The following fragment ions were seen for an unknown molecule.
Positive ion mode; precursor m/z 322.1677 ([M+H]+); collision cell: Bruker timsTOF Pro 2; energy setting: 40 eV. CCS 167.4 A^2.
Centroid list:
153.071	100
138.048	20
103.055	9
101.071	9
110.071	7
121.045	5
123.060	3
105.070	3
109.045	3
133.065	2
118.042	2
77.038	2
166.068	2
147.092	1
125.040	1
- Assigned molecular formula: C15H20FN5O2
- Structural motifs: methoxy, urea, benzene ring, aryl fluoride
- Identify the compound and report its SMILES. C(CNC(=O)NC(C)c1ccc(OC)c(F)c1)Cn1cncn1
- Library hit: 1-[1-(3-fluoro-4-methoxyphenyl)ethyl]-3-[3-(1H-1,2,4-triazol-1-yl)propyl]urea
